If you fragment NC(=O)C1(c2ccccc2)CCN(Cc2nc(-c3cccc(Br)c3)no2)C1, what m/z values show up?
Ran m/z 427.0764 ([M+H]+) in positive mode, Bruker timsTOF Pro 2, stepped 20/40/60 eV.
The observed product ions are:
```text
91.054;4 [C7H7+]
105.070;2 [C8H9+]
117.070;5 [C9H9+]
129.070;5 [C10H9+]
146.097;55 [C10H12N+]
158.097;13 [C11H12N+]
174.092;5 [C11H12NO+]
203.119;100 [C12H15N2O+]
427.077;8 [C20H20BrN4O2+]
```
Ion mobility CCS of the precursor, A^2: 197.3
